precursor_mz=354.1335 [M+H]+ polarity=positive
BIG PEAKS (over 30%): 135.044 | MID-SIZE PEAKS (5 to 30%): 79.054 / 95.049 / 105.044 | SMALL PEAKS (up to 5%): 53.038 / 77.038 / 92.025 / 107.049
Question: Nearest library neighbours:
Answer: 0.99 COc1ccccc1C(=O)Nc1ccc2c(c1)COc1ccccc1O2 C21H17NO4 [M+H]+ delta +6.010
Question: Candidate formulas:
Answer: C20H19NO5 (-0.3 ppm), C12H23N3O7S (+1.6 ppm), C11H18F3N7OS (+4.7 ppm); 38 CHNOPSFCl formulas within 5 ppm
Question: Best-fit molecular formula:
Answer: C20H19NO5
Question: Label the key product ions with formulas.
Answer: 135.044 C8H7O2+, 95.049 C6H7O+, 79.054 C6H7+
Question: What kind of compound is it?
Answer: Benzofurans
Question: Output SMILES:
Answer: CCOC(=O)c1oc2cc(NC(=O)c3ccccc3OC)ccc2c1C
Question: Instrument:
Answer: Orbitrap ID-X
Question: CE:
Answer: NCE 60
